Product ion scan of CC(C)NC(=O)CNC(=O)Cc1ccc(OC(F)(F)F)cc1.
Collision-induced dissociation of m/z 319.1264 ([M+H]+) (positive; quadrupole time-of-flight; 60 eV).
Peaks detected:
strong (>30%): 109.0457 175.0375 [C8H6F3O+]
medium (5-30%): 68.9951 [CF3+] 83.0296
weak (<5%): 127.0362
CCS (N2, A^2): 175.3
